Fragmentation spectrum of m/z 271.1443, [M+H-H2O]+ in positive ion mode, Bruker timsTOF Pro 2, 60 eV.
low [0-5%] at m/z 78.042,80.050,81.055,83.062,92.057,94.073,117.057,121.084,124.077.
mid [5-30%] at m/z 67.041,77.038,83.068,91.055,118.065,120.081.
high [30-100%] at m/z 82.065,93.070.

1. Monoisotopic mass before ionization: 288.1474
2. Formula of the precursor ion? C16H19N2O2+
3. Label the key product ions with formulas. 120.081 C8H10N+; 93.070 C7H9+; 91.055 C7H7+; 82.065 C5H8N+; 77.038 C6H5+
4. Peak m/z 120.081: C8H10N+
5. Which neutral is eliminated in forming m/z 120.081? C8H9NO2
6. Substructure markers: 91.055 = benzyl/tropylium; 77.038 = phenyl
7. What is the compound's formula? C16H20N2O3
8. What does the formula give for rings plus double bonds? 8
9. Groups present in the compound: amide, alcohol, benzene ring
10. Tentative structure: Cc1noc(C)c1C(C)C(=O)NCc1ccccc1CO
